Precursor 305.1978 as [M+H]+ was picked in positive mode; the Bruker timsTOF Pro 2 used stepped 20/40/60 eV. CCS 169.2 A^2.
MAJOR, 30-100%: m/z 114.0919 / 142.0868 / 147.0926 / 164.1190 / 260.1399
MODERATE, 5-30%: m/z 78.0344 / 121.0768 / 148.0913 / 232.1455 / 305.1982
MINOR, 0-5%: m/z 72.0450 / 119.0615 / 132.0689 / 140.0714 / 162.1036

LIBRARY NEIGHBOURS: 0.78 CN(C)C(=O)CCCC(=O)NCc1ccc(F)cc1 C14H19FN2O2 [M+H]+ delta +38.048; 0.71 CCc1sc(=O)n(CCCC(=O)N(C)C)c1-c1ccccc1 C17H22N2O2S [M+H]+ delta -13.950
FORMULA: C16H24N4O2
FRAGMENTS: 260.1399 C14H18N3O2+, 232.1455 C13H18N3O+, 164.1190 C9H14N3+, 147.0926 C9H11N2+, 142.0868 C7H12NO2+, 121.0768 C7H9N2+, 114.0919 C6H12NO+, 78.0344 C5H4N+
GROUPS: amide, pyridine, piperazine
SMILES: CCNC(=O)CCCC(=O)N1CCN(c2ccccn2)CC1
NAME: N-ethyl-5-oxo-5-[4-(pyridin-2-yl)piperazin-1-yl]pentanamide
